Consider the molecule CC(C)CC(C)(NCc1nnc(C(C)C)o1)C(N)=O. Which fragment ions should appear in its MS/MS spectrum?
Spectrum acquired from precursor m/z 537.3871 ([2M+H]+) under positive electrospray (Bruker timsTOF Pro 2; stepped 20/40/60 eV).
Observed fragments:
113.0694 ... 9 C5H9N2O+
157.1337 ... 18 C8H17N2O+
167.0946 ... 9 C7H11N4O+
269.1991 ... 100 C13H25N4O2+
